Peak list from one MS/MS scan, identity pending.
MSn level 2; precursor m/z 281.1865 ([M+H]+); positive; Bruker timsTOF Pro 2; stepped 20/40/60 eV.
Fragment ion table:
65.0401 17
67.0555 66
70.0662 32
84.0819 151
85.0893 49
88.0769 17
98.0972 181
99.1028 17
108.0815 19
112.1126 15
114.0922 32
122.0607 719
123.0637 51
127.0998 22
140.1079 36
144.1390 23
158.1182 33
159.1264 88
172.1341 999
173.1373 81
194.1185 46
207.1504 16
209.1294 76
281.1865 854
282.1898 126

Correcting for [M+H]+, the parent compound comes out at 281.1865 - 1.0073 = 280.1792 Da.
Only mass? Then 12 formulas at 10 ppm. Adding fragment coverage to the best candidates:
C15H24N2O3 +1.9 ppm, 81%
C12H25FN2O4 -2.2 ppm, 50%
C9H25N6O2P +5.6 ppm, 55%
Assigned: C15H24N2O3; ppm error +1.9; rings + double bonds 5.
Annotated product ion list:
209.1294 C11H17N2O2+, loss of C4H8O
194.1185 C11H16NO2+, loss of morpholine (C4H9NO)
172.1341 C9H18NO2+, loss of C6H7NO
159.1264 C8H17NO2+, loss of C7H8NO
122.0607 C7H8NO+, loss of C8H17NO2
98.0972 C6H12N+, loss of C9H13NO3
85.0893 C5H11N+, loss of C10H14NO3
84.0819 C5H10N+, loss of C10H15NO3
67.0555 C5H7+, loss of C10H18N2O3
Parts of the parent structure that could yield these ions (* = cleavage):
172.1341 *CN1CC(COC)OC(C)(C)C1
159.1264 *N1CC(COC)OC(C)(C)C1
122.0607 *Cc1ncc(C2CC2)o1
Annotation: COCC1CN(Cc2ncc(C3CC3)o2)CC(C)(C)O1, C15H24N2O3
